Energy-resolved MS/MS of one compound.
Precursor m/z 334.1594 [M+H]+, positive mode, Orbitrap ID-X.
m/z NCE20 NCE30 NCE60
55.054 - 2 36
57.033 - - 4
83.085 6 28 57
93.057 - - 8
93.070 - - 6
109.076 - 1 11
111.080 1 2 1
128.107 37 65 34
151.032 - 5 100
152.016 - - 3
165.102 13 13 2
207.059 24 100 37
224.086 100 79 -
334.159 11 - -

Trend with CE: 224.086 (C10H14N3OS+) dominant early, 151.032 (C7H7N2S+) dominant late.
1. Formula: C17H23N3O2S
2. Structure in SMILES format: CCC(=O)Nc1cccc(NC(=S)NC(=O)C2CCCCC2)c1
3. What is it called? N-{[3-(propanoylamino)phenyl]carbamothioyl}cyclohexanecarboxamide
